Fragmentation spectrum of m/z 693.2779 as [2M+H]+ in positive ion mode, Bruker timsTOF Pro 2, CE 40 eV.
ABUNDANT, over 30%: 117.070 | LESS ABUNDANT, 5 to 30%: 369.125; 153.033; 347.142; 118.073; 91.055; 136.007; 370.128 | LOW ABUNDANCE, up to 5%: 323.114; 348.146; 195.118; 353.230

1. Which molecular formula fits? C18H22N2O3S
2. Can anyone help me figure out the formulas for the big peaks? 136.007 C3H6NO3S+; 117.070 C9H9+; 91.055 C7H7+
3. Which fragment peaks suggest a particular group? 91.055 = benzyl/tropylium
4. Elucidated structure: CC(C(=O)NC(CCc1ccccc1)c1ccccc1)S(N)(=O)=O
